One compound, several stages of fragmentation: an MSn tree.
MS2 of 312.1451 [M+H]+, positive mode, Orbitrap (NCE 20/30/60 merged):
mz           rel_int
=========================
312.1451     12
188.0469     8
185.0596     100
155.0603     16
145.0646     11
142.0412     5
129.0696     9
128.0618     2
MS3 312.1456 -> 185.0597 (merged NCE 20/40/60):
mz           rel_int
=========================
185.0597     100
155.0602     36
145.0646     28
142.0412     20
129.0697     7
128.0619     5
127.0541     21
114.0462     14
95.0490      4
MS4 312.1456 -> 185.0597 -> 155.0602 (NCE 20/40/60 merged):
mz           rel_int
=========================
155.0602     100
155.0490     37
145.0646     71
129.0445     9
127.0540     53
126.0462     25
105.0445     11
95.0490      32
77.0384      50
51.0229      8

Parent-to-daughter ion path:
C16H18N5O2+ -(C4H9N5)-> C12H9O2+
1. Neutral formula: C16H17N5O2
2. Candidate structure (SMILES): CCCn1nnc(NC(=O)c2cc3ccccc3cc2OC)n1
